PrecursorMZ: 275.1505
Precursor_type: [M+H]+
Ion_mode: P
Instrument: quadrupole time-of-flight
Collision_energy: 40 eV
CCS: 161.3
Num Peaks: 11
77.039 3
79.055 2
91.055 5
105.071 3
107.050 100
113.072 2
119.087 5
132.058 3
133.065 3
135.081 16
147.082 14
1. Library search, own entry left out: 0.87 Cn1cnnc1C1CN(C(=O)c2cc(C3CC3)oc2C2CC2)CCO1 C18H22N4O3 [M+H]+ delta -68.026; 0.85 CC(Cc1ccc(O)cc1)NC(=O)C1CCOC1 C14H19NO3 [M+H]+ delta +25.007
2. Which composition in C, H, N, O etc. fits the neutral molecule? C14H18N4O2
3. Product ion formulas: 147.082 C10H11O+; 135.081 C9H11O+; 119.087 C9H11+; 107.050 C7H7O+; 91.055 C7H7+
4. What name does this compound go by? N-[1-(4-hydroxyphenyl)propan-2-yl]-N-methyl-2-(1H-1,2,3-triazol-1-yl)acetamide
5. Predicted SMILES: CC(Cc1ccc(O)cc1)N(C)C(=O)Cn1ccnn1
